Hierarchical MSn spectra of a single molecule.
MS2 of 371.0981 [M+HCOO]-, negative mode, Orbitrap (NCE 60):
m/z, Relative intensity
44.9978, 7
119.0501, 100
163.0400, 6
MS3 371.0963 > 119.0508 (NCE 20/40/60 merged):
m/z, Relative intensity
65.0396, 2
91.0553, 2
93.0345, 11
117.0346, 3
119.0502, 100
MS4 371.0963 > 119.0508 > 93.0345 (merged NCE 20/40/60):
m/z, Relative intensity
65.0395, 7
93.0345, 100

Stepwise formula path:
C16H19O10- -(C8H12O9)-> C8H7O- -(C2H2)-> C6H5O-
FORMULA: C15H18O8
CLASS: Organooxygen compounds / Carbohydrates and carbohydrate conjugates
NAME: 4-O-beta-D-glucosyl-4-coumaric acid
SMILES: O=C(O)C=Cc1ccc(OC2OC(CO)C(O)C(O)C2O)cc1
